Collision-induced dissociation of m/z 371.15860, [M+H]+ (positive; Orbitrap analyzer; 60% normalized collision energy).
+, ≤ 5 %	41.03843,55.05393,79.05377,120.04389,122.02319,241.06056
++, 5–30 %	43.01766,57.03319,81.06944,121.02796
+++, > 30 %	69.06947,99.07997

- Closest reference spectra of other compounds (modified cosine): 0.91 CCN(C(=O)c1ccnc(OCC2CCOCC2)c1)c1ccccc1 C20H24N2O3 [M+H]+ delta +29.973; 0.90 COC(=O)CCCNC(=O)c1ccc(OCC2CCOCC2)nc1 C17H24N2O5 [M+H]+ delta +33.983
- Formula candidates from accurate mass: C9H23F4N6O3P (+2.1 ppm), C22H24FO2P (+4.1 ppm), C20H22N2O5 (-4.2 ppm); 47 CHNOPSFCl formulas within 5 ppm
- Top-ranked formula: C20H22N2O5
- What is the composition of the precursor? C20H23N2O5+
- Formula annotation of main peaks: 99.07997 C6H11O+, 81.06944 C6H9+, 69.06947 C5H9+
- Deduced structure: COC(=O)c1ccc(NC(=O)c2ccnc(OCC3CCOCC3)c2)cc1
